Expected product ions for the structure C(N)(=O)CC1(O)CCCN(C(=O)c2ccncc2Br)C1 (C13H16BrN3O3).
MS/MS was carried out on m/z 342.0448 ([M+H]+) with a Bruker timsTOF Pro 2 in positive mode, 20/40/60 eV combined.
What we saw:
[128.934,21%] [155.945,46%] [157.960,13%] [183.940,100%] [279.013,30%]
[283.008,9%] [307.008,37%] [324.035,33%] [342.045,14%]
